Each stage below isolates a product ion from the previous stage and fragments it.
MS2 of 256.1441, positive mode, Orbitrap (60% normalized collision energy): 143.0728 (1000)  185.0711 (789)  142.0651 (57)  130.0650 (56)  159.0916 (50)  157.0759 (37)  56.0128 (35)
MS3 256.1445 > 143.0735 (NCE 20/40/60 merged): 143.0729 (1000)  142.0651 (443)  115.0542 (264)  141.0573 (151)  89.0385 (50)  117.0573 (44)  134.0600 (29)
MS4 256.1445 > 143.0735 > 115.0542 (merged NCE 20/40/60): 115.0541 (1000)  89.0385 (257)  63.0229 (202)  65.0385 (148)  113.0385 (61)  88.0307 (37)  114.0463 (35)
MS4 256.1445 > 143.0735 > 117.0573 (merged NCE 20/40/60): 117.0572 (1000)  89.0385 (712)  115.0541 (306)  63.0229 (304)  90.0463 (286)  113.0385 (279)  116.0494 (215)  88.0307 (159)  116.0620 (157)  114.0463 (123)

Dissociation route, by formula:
C15H18N3O+ -(C5H9N2O)-> C10H9N+ -(CH2N)-> C9H7+
C15H18N3O+ -(C5H9N2O)-> C10H9N+ -(C2H2)-> C8H7N+
Which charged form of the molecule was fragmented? [M+H]+
Deduce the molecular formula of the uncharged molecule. C15H17N3O
What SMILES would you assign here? c1cnc2ccc(CNC(=O)NCC3CC3)cc2c1
